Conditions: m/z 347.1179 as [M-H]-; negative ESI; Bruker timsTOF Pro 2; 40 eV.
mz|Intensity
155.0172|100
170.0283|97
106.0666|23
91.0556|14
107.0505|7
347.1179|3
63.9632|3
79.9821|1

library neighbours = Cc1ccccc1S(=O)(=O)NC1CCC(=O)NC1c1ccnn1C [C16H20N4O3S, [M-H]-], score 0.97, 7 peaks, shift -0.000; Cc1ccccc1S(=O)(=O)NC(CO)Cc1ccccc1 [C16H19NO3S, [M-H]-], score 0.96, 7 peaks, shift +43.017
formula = C16H20N4O3S
groups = lactam; sulfonamide; benzene ring; pyrazole
smiles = Cc1cccc(S(=O)(=O)NC2CCC(=O)NC2c2ccnn2C)c1
